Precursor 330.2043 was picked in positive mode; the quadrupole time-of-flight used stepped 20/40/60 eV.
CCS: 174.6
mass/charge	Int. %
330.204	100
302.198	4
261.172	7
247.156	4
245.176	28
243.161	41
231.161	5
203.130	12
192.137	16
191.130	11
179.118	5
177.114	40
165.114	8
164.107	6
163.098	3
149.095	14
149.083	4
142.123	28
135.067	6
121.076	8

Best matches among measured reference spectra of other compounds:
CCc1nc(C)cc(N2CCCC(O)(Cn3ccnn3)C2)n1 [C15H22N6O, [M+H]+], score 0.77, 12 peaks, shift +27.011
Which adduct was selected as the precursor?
[M+H]+
Deduce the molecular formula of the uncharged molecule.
C16H23N7O
Label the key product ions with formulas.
245.176 C14H21N4+; 243.161 C14H19N4+; 177.114 C9H13N4+
Suggested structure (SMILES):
OC1(Cn2ccnn2)CCCN(c2cc(N3CCCC3)ncn2)C1
Molecule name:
1-[6-(pyrrolidin-1-yl)pyrimidin-4-yl]-3-[(1H-1,2,3-triazol-1-yl)methyl]piperidin-3-ol
